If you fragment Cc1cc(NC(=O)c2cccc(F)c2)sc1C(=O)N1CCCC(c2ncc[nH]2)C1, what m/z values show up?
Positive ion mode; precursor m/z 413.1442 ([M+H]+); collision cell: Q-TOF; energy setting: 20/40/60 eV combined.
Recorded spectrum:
95.0300=0.19 C6H4F+
95.0615=0.03
123.0252=1.00 C7H4FO+
123.0927=0.08
141.0016=0.03
152.1195=0.66
178.0985=0.11
262.0340=0.57 C13H9FNO2S+
264.0317=0.04
413.1456=0.61 C21H22FN4O2S+
Collision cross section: 205.7
